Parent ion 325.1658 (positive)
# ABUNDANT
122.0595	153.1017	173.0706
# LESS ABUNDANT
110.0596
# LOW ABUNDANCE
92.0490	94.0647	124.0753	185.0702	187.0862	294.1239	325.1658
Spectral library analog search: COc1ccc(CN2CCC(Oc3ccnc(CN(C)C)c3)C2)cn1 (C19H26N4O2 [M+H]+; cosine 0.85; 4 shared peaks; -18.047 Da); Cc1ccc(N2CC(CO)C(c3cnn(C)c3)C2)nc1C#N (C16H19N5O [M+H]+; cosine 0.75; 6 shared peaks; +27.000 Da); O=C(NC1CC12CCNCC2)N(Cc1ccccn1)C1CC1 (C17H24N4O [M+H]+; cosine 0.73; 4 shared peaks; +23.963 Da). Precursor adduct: [M+H]+. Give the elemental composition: C18H20N4O2. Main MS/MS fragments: 294.1239 C17H16N3O2+; 173.0706 C10H9N2O+; 153.1017 C8H13N2O+; 122.0595 C7H8NO+; 110.0596 C6H8NO+. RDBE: 11. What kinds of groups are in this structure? amide; methoxy; benzene ring; pyridine; imidazole. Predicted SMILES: COc1ncccc1CN(C)C(=O)CCc1nc2ccccc2[nH]1. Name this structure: 3-(1H-1,3-BENZODIAZOL-2-YL)-N-[(2-METHOXYPYRIDIN-3-YL)METHYL]-N-METHYLPROPANAMIDE. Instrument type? Orbitrap ID-X. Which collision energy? 30% (normalized).
